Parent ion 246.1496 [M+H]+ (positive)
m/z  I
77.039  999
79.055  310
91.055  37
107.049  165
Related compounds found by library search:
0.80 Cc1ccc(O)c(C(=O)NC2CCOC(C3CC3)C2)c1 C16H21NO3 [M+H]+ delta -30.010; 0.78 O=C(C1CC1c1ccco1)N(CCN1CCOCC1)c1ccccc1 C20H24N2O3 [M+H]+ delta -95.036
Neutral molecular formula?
C15H19NO2
Contained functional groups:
amide, phenol, benzene ring, piperidine
Which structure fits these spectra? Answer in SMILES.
C1CN(C(=O)Cc2ccccc2O)CCC1C=C
Which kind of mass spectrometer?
Bruker timsTOF Pro 2
Collision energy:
60 eV
CCS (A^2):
155.2
